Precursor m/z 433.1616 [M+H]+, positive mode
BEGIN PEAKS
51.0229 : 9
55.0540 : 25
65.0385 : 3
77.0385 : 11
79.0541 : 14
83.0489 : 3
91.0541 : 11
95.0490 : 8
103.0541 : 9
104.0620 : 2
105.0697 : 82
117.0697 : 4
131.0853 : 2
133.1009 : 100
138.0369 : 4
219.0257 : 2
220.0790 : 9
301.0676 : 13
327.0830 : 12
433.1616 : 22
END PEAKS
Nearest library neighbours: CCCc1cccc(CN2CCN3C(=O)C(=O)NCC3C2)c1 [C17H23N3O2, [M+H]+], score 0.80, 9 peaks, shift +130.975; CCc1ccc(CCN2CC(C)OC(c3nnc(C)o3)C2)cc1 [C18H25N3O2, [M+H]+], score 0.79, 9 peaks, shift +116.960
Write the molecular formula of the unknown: C22H28N2O3S2
Telltale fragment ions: 91.0541 = benzyl/tropylium; 77.0385 = phenyl
Give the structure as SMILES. CCc1ccc(C(C)NS(=O)(=O)c2cc3c(s2)CCN(C(=O)C2CCC2)C3)cc1
Chemical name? 5-CYCLOBUTANECARBONYL-N-[1-(4-ETHYLPHENYL)ETHYL]-4H,5H,6H,7H-THIENO[3,2-C]PYRIDINE-2-SULFONAMIDE
MS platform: Orbitrap ID-X, MSn scans merged into one pseudo-MS2
CE: merged NCE 20/30/40/60
